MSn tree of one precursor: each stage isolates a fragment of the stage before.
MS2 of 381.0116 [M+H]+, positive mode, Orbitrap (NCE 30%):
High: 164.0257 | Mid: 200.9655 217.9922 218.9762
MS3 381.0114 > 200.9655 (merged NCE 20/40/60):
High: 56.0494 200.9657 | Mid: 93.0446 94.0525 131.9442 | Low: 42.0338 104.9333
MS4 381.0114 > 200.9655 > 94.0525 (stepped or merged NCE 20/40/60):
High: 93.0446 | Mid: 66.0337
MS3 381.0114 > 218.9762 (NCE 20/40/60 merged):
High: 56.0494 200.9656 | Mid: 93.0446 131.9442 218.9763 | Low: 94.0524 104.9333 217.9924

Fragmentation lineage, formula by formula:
C15H15BrClN4O+ -(C9H9ClN2)-> C6H6BrN2O+ -(CBrO)-> C5H6N2+
FORMULA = C15H14BrClN4O
SMILES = Cc1c(Br)c(C(=O)NCc2cc3cc(Cl)ccc3[nH]2)nn1C
NAME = 4-bromo-N-[(5-chloro-1H-indol-2-yl)methyl]-1,5-dimethyl-1H-pyrazole-3-carboxamide
